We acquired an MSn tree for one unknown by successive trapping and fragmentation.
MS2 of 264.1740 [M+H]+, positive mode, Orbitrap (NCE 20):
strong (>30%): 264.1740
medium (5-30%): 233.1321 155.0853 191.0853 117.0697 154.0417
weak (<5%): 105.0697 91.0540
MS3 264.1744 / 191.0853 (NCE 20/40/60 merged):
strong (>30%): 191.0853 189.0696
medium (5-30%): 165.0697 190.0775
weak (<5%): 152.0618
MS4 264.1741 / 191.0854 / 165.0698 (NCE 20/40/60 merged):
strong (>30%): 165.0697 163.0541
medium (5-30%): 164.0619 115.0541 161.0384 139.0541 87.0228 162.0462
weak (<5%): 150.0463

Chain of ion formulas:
C19H22N+, minus C4H11N gives C15H11+, minus C2H2 gives C13H9+
Formula: C19H21N
Class: Dibenzocycloheptenes
Smiles: CNCCCC1c2ccccc2C=Cc2ccccc21
Name: protriptyline
